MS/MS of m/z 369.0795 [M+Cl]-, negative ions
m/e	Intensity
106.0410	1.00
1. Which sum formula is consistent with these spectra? C15H18N4O3S
2. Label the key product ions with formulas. 106.0410 C5H4N3-
3. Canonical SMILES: CCOc1ccccc1S(=O)(=O)NCCn1ccn2nccc12
4. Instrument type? Orbitrap ID-X
5. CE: 60% (normalized)
